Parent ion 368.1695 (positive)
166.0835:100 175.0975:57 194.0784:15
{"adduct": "[M+H]+", "neutral_mass": "367.1620", "formula": "C17H20F3N5O", "fragments": "194.0784 C8H11F3NO+, 175.0975 C9H11N4+, 166.0835 C7H11F3N+", "groups": "amide, tertiary amine, benzene ring, piperidine, trifluoromethyl", "smiles": "C1C(C(=O)Nc2cccc(-c3ncn(C)n3)c2)CCCN1CC(F)(F)F", "instrument": "Orbitrap ID-X", "collision_energy": "NCE 30%"}
